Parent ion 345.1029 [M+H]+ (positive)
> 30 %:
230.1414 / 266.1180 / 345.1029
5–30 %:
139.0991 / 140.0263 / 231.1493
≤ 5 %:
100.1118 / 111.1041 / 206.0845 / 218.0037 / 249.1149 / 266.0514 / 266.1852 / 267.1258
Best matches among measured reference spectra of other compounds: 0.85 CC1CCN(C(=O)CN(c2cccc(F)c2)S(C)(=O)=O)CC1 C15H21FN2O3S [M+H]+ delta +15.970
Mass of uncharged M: 344.0961
Provide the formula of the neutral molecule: C15H21ClN2O3S
Ion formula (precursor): C15H22ClN2O3S+
Please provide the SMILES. CC1CCN(C(=O)CN(c2ccccc2Cl)S(C)(=O)=O)CC1
Instrument: Orbitrap ID-X
Collision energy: NCE 20
